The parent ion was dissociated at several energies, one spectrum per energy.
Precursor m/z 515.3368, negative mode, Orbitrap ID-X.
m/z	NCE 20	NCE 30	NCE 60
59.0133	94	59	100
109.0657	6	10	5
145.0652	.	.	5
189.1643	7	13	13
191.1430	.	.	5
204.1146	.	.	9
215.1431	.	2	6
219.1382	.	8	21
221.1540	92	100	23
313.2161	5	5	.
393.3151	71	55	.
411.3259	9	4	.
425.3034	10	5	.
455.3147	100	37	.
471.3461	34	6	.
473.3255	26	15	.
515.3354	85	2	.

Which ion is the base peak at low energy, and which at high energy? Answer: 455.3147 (C29H43O4-) and 59.0133 (C2H3O2-), respectively.
1. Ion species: [M-H]-
2. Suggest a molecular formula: C31H48O6
3. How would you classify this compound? Lipids and lipid-like molecules > Steroids and steroid derivatives > Steroid esters
4. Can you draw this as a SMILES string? C12C(O)CC3C(=C(CCC=C(C)C)C(=O)O)C(OC(C)=O)CC3(C)C1(C)CCC1C(C)C(O)CCC12C
5. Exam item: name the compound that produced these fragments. fusidic acid
6. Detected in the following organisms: Escherichia coli
